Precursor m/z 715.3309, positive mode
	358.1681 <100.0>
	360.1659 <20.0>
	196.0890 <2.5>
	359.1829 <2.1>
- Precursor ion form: [2M+H]+
- Calculate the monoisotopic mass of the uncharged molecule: 357.1608
- Elemental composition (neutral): C20H24ClN3O
- Assign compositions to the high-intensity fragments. 358.1681 C20H25ClN3O+
- Identify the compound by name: 5-[4-(4-chlorophenyl)piperidine-1-carbonyl]-4-methyl-4,5,6,7-tetrahydro-1H-indazole
- Canonical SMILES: CC1c2cn[nH]c2CCC1C(=O)N1CCC(c2ccc(Cl)cc2)CC1
- Instrument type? Bruker timsTOF Pro 2
- Collision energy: stepped 20/40/60 eV
- CCS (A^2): 267.9
